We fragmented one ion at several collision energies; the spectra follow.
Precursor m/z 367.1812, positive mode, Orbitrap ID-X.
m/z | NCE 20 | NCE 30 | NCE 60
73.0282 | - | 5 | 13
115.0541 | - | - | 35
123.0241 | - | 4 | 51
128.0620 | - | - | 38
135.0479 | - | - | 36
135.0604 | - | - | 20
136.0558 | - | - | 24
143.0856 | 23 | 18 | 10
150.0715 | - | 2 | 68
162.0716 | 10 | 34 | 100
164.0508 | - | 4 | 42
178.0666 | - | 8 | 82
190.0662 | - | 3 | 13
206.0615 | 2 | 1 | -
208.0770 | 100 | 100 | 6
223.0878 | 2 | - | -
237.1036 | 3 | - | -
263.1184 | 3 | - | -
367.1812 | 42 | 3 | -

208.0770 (C11H11FNO2+) rules the low-energy spectrum, and 162.0716 (C10H9FN+) rules the high-energy one.
ADDUCT: [M+H-H2O]+
FRAGMENTS: 208.0770 C11H11FNO2+, 190.0662 C11H9FNO+, 178.0666 C10H9FNO+, 164.0508 C9H7FNO+, 162.0716 C10H9FN+, 150.0715 C9H9FN+, 143.0856 C11H11+, 136.0558 C8H7FN+
FORMULA: C22H25FN2O3
SMILES: O=C(NCC1(C(O)c2ccccc2)CC1)c1cc(F)ccc1N1CCOCC1
